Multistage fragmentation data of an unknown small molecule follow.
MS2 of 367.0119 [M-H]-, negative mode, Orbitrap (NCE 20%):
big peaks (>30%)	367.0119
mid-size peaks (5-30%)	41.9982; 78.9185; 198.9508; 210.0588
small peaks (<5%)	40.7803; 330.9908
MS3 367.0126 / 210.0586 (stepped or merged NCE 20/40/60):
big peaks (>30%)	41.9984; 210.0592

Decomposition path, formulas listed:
C15H16BrN2O2S-, minus C5H4BrN gives C10H12NO2S-
Which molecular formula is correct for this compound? C15H17BrN2O2S. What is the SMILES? O=C(NCCC(CCO)c1cccs1)c1cncc(Br)c1.
